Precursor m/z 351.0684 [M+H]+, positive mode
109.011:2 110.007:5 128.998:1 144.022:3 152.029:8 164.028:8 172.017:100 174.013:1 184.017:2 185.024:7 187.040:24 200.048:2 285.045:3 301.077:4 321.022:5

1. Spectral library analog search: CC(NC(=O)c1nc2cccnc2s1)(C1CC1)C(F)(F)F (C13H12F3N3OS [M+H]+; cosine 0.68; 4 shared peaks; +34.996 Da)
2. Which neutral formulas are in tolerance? C15H15ClN4O2S (+2.0 ppm), C13H20ClN2O3PS (-2.7 ppm), C12H19Cl2F3N2S (+3.8 ppm); 132 CHNOPSFCl formulas within 10 ppm
3. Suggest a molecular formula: C15H15ClN4O2S
4. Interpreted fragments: 321.022 C13H10ClN4O2S+, 301.077 C14H13N4O2S+, 172.017 C7H7ClNO2+, 164.028 C7H6N3S+, 152.029 C6H6N3S+, 144.022 C6H7ClNO+
5. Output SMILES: COc1cc(NCc2nc(-c3cccs3)n[nH]2)c(OC)cc1Cl
6. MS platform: Bruker timsTOF Pro 2
7. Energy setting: 40 eV
8. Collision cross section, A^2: 182.7
